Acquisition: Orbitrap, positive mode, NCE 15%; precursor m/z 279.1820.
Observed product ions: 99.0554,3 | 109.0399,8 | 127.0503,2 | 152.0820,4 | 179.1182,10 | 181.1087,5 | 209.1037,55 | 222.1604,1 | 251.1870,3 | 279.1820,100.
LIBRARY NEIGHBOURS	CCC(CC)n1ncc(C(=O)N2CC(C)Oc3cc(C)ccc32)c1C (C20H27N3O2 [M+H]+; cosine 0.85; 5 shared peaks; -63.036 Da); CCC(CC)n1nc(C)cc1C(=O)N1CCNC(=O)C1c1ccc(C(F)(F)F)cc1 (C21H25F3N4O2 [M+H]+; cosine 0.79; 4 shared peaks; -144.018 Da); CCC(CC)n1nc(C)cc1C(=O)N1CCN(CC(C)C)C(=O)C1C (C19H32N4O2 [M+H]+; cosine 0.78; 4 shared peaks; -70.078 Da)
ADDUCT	[M+H]+
NEUTRAL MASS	278.1743
FORMULA	C14H22N4O2
SMILES	CCC(CC)n1ncc(C(=O)N2CCNC(=O)C2)c1C
